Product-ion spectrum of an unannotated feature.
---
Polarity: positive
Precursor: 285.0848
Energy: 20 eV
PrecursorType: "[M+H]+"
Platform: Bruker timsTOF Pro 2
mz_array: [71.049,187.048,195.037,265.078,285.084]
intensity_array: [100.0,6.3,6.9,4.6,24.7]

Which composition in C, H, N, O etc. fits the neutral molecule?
C13H11F3N2O2
Which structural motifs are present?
benzene ring; trifluoromethyl
What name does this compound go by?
5-(oxolan-2-yl)-3-[2-(trifluoromethyl)phenyl]-1,2,4-oxadiazole
SMILES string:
C1CCOC1c1nc(-c2ccccc2C(F)(F)F)no1
